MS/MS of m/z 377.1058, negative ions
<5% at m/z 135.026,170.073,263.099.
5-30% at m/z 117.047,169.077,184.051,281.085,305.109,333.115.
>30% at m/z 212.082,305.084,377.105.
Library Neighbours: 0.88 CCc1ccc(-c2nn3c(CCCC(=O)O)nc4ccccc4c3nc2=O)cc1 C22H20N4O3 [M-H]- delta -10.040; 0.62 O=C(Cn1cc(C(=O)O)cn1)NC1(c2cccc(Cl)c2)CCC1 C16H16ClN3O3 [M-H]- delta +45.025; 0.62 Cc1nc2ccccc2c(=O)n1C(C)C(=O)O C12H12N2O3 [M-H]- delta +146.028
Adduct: [M-H]-
Neutral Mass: 378.1128
Formula: C20H15FN4O3
Smiles: O=C(O)CCCc1nc2ccccc2c2nc(=O)c(-c3ccc(F)cc3)nn12
Name: 4-[3-(4-fluorophenyl)-2-oxo-2H-[1,2,4]triazino[2,3-c]quinazolin-6-yl]butanoic acid
Instrument: Bruker timsTOF Pro 2
Collision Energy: 20/40/60 eV combined
Ccs: 187.9
